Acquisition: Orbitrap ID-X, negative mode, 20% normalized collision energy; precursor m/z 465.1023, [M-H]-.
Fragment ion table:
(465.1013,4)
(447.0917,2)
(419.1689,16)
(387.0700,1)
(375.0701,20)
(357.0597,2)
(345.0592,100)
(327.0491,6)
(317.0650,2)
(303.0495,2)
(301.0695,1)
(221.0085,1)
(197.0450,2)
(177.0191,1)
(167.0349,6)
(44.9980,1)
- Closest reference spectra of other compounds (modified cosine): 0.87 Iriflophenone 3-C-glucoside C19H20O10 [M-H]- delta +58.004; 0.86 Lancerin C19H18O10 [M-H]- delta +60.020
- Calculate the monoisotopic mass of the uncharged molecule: 466.1111
- Which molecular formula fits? C21H22O12
- Class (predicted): Phenylpropanoids and polyketides > Flavonoids > Flavonoid glycosides
- Compound: Ulmoside A
- Best-matching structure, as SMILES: OC1C(CO)OC(c2c(O)cc3c(c2O)C(=O)C(O)C(c2ccc(O)c(O)c2)O3)C(O)C1O
